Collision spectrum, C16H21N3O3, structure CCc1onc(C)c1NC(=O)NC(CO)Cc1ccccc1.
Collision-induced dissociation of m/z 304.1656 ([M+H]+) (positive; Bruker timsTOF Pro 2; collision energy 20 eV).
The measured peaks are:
- mz:152.108 | intensity:100
- mz:117.071 | intensity:62
- mz:86.061 | intensity:39
- mz:304.166 | intensity:34
- mz:91.055 | intensity:32
- mz:286.155 | intensity:28
- mz:134.097 | intensity:10
- mz:178.087 | intensity:6
- mz:105.070 | intensity:3
- mz:127.087 | intensity:3
CCS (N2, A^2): 166.4
